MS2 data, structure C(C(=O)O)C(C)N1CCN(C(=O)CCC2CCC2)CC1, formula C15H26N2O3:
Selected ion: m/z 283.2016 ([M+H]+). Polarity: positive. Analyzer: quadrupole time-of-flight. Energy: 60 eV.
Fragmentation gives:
strong (over 30%) | 113.1078, 84.0809
medium (5 to 30%) | 70.0655, 84.0683, 87.0918, 77.0389, 98.0847, 91.0546, 83.0602
weak (up to 5%) | 152.1077, 72.0812
Ion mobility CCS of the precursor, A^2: 175.2
